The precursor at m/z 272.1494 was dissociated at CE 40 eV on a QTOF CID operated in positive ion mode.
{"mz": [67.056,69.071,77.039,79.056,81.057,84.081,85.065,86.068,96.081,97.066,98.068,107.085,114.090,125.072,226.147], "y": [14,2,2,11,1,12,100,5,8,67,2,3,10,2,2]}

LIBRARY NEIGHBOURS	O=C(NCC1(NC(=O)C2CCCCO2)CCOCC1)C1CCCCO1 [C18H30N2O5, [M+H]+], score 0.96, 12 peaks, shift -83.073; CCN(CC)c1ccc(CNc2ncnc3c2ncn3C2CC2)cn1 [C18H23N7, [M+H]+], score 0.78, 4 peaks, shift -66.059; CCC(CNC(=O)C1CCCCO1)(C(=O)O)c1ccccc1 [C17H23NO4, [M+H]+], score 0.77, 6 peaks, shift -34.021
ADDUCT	[M+H]+
CANDIDATE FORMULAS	C13H21NO5 (+0.6 ppm), C8H22ClN5O3 (+3.7 ppm), C11H20F3NO3 (+9.6 ppm), C17H21NS (+9.8 ppm); 13 CHNOPSFCl formulas within 10 ppm
FORMULA	C13H21NO5
SMILES	O=C(NCC1(C(=O)O)CCOCC1)C1CCCCO1
